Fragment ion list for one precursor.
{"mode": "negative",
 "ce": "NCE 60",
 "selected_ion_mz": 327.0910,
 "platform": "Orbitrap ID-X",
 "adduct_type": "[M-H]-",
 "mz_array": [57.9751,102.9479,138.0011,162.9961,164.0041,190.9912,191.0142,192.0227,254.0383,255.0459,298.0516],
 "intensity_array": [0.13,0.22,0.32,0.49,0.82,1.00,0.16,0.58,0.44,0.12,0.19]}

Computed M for [M-H]-: 327.0910 + 1.0073 = 328.0983
34 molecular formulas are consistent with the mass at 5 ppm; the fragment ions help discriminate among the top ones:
C9H13FN10OS +1.3 ppm, 65%
C15H18ClFN2O3 -2.2 ppm, 85%
C16H16N4O2S -3.4 ppm, 92%
C10H15F3N4O5 -3.6 ppm, 81%
Since C16H16N4O2S explains more fragment intensity than any rival, it was chosen (-3.4 ppm, RDBE 11).
Working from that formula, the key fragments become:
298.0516 C14H10N4O2S-, loss of C2H5
254.0383 C13H8N3OS-, loss of C3H7NO
190.9912 C8H3N2O2S-, loss of C8H12N2
164.0041 C7H4N2OS-, loss of C9H11N2O
162.9961 C7H3N2OS-, loss of C9H12N2O
Formula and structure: C16H16N4O2S; CCOc1ccc2nc(NC(=O)c3ncnc(C)c3C)sc2c1
